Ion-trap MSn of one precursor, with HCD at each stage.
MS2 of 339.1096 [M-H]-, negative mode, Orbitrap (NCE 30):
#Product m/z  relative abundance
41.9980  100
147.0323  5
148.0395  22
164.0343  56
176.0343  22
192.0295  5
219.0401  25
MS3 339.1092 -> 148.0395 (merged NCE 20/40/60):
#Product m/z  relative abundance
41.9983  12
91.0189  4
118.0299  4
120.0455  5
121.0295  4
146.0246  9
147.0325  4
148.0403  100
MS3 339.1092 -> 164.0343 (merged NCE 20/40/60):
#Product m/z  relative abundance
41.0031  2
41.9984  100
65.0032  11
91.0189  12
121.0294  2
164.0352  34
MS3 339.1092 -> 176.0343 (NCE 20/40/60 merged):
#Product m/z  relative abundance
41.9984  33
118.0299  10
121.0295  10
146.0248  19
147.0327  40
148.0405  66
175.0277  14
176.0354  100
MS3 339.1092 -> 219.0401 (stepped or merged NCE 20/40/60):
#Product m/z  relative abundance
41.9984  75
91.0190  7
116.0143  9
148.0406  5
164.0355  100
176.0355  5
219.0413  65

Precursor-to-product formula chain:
C17H15N4O4- -(C9H9N3O2)-> C8H6NO2-
C17H15N4O4- -(C9H9N3O)-> C8H6NO3-
C17H15N4O4- -(C8H9N3O)-> C9H6NO3-
Formula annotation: C17H16N4O4. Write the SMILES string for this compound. c12ccc(C(=O)NCc3nc(-c4cccn4CC)no3)cc1OCO2.
